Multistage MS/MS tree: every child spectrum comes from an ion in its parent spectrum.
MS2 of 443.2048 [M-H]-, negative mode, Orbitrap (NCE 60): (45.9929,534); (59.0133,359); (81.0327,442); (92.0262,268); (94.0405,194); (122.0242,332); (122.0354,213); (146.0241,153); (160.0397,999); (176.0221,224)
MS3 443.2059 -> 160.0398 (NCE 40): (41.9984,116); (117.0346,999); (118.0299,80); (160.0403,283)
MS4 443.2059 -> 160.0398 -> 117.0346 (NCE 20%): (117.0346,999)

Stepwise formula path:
C21H27N6O5- -(C12H21N5O3)-> C9H6NO2- -(CHNO)-> C8H5O-
Q: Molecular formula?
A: C21H28N6O5
Q: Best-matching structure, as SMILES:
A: CCC(NC(=O)Nc1cnn(CC(=O)N2CC(C)OC(C)C2)c1)c1cccc([N+](=O)[O-])c1
